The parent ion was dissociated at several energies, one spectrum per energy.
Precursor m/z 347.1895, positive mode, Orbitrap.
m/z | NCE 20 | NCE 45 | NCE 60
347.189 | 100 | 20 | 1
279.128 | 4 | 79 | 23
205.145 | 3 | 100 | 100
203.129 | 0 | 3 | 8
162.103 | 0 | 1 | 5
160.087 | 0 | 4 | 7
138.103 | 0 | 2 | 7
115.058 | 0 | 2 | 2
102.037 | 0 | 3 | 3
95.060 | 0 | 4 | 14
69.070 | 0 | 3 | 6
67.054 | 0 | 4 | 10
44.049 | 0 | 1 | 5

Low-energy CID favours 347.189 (C18H27N4OS+), whereas high-energy CID favours 205.145 (C11H17N4+).
ADDUCT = [M+H]+
FRAGMENTS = 279.128 C13H19N4OS+; 205.145 C11H17N4+; 95.060 C5H7N2+
FORMULA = C18H26N4OS
SMILES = Cc1ccc(N2CC3CN(C(=O)CSC4CCCC4)CC3C2)nn1
